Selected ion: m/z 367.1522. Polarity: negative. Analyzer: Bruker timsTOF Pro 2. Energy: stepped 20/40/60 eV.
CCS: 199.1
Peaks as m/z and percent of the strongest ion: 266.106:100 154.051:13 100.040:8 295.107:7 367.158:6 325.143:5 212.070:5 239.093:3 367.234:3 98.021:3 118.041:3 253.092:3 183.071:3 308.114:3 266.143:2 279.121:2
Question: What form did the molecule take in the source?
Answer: [M-H]-
Question: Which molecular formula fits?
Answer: C18H20N6O3
Question: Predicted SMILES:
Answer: CC(=O)N1CC(O)CC1c1nc(-c2ccc(-n3nc(C)cc3C)nc2)no1
